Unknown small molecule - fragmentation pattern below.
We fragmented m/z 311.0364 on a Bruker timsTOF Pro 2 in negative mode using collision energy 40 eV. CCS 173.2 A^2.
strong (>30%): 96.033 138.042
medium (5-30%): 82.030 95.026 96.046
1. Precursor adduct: [M-H]-
2. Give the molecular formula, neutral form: C14H14Cl2N2O2
3. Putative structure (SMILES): Cc1cc(CC(=O)NC(C)c2ccc(Cl)cc2Cl)no1
